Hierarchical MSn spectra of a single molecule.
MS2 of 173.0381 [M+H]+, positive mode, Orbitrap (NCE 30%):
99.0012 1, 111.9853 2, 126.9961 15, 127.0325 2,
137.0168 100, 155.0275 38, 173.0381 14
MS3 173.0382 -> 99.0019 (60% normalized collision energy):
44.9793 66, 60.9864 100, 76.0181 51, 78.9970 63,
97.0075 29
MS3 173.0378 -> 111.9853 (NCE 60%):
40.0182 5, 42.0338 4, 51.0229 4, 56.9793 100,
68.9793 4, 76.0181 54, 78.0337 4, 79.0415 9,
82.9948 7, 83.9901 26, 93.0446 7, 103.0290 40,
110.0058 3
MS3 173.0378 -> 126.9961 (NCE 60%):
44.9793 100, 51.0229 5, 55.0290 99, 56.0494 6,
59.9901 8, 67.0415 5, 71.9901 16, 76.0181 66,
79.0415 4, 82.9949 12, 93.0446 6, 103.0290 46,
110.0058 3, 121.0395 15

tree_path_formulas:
C6H9N2O2S+ -(C3H6O2)-> C3H3N2S+
C6H9N2O2S+ -(C2H7NO)-> C4H2NOS+
C6H9N2O2S+ -(C2H6O)-> C4H3N2OS+
{"formula": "C6H8N2O2S", "smiles": "N(CC)c1scnc1C(=O)O"}
